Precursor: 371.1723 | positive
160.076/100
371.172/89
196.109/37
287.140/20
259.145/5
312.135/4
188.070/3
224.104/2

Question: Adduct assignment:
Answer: [M+H]+
Question: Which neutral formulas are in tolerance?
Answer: C19H28ClFN2S (+1.2 ppm), C19H22N4O4 (+2.5 ppm), C17H24F2N4OS (+3.1 ppm), C12H24F6N4S (+6.6 ppm); 76 CHNOPSFCl formulas within 10 ppm
Question: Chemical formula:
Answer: C19H22N4O4
Question: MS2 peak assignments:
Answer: 312.135 C17H18N3O3+; 287.140 C16H19N2O3+; 259.145 C15H19N2O2+; 196.109 C9H14N3O2+; 160.076 C10H10NO+
Question: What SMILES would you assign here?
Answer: COc1ccc2c(ccn2CC(=O)N2CC(OC)CC2c2nnc(C)o2)c1
Question: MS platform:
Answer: Bruker timsTOF Pro 2
Question: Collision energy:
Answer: 20 eV
Question: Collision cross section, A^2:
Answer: 179.9
